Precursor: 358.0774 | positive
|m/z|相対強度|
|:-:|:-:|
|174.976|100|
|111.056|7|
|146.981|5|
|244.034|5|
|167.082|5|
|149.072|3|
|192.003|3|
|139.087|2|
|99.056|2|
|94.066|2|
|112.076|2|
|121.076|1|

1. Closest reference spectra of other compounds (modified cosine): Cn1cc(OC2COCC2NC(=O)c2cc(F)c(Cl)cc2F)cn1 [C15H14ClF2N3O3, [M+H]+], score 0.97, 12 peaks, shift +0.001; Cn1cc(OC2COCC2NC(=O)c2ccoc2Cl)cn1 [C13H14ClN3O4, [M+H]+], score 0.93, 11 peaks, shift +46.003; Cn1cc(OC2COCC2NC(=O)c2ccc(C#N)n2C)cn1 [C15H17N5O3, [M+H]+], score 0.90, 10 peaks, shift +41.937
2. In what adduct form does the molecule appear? [M+H]+
3. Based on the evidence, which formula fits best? C15H14ClF2N3O3
4. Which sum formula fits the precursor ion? C15H15ClF2N3O3+
5. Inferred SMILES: Cn1cc(OC2COCC2NC(=O)c2ccc(F)c(Cl)c2F)cn1
6. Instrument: Bruker timsTOF Pro 2
7. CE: 40 eV
8. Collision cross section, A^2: 177.7
